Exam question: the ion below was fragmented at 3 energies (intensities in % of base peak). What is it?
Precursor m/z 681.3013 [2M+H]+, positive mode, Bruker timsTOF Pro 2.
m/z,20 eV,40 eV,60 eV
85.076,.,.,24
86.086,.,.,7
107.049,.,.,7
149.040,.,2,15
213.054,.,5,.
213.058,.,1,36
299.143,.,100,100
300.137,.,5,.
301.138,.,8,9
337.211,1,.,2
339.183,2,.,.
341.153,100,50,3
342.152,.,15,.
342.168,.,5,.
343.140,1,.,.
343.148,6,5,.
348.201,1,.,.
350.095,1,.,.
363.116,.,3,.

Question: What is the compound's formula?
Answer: C16H24N2O4S
Question: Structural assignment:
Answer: c1cc(C(C)C)cc(S(=O)(=O)N2CCN(C(C)=O)CC2)c1OC
